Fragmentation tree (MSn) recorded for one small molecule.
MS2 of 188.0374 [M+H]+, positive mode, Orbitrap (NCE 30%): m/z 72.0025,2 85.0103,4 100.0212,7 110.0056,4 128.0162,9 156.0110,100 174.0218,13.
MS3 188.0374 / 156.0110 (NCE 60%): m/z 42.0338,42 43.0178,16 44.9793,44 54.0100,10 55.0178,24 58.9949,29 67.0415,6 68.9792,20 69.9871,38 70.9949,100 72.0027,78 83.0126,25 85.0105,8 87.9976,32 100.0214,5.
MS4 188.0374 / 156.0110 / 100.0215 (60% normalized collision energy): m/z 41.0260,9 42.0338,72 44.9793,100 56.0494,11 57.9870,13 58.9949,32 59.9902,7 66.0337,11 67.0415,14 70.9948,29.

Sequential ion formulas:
C7H10NO3S+, minus CH4O gives C6H6NO2S+, minus C2O2 gives C4H6NS+
1. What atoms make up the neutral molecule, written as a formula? C7H9NO3S
2. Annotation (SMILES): COCc1nc(C)c(C(=O)O)s1
